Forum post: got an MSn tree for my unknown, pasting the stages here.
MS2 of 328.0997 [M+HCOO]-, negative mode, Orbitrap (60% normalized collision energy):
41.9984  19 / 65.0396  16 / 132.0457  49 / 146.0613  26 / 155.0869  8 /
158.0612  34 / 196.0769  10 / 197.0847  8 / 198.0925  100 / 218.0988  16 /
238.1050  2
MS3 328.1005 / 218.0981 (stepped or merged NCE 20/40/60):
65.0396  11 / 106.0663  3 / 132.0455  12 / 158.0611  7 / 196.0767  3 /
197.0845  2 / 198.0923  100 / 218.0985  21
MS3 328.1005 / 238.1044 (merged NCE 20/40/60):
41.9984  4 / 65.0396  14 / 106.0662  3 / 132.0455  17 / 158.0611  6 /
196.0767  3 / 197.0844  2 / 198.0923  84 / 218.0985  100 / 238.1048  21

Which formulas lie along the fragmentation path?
C15H16F2NO5-, minus C2H3FO4 gives C13H13FNO-
C15H16F2NO5-, minus C2H2O4 gives C13H14F2NO-
1. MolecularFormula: C14H15F2NO3
2. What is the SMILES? CC(F)(F)C1(C(=O)Nc2cccc(CC(=O)O)c2)CC1
